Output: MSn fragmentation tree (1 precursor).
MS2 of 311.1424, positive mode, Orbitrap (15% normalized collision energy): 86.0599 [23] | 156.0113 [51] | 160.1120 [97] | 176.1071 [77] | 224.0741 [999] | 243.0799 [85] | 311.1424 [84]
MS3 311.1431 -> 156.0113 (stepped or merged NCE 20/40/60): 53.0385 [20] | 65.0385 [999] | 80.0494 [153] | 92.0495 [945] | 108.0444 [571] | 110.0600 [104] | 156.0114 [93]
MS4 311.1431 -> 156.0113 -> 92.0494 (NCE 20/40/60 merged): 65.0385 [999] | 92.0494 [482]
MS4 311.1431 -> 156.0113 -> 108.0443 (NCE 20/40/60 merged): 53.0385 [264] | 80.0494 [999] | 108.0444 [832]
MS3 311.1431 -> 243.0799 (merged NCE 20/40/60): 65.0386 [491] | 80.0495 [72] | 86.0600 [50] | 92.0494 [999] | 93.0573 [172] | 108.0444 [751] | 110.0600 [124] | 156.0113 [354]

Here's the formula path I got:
C15H23N2O3S+ -(C9H17NO)-> C6H6NO2S+ -(O2S)-> C6H6N+
C15H23N2O3S+ -(C9H17NO)-> C6H6NO2S+ -(OS)-> C6H6NO+
C15H23N2O3S+ -(C5H8)-> C10H15N2O3S+
adduct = [M+H]+
formula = C15H22N2O3S
smiles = O=S(=O)(c1ccc(NC2CCCC2)cc1)N1CCOCC1
